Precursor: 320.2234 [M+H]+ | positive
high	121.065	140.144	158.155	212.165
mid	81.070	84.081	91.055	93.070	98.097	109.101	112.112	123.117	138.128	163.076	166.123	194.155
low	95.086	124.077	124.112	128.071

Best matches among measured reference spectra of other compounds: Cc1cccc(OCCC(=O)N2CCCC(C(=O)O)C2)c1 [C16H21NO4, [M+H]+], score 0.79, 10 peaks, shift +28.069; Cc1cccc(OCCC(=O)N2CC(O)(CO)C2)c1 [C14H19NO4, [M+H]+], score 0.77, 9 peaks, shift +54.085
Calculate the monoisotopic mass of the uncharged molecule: 319.2147
Elemental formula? C19H29NO3
Report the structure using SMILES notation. Cc1cccc(OCCC(=O)N2CCCC(CO)(C(C)C)C2)c1
MS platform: Bruker timsTOF Pro 2
Collision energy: 40 eV
